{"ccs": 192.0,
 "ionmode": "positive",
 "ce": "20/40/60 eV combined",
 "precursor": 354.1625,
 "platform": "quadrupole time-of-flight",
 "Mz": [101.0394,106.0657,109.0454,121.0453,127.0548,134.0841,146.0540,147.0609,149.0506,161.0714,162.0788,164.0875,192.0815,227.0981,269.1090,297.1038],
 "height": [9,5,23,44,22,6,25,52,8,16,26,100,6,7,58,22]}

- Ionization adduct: [M+H]+
- Possible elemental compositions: C9H23ClF3N7O2 (-0.5 ppm), C20H20FN3O2 (+3.6 ppm), C12H21F6N3O2 (+4.0 ppm); 54 CHNOPSFCl formulas within 10 ppm
- Which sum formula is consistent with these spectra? C20H20FN3O2
- Characteristic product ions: 109.0454 = fluorobenzyl
- Proposed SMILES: O=C1CCc2ccc(NC(C(=O)NC3CC3)c3ccc(F)cc3)cc2N1
